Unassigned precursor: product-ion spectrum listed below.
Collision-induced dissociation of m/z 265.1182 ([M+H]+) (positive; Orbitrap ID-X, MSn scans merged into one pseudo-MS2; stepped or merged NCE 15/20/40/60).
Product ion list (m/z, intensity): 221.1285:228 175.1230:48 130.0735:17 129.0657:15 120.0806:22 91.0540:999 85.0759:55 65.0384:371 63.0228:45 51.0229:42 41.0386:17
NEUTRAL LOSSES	CO2 (carbon dioxide) to 221.1285
FORMULA	C13H16N2O4
SMILES	O=C(O)C1CCCN(C(=O)OCc2ccccc2)N1
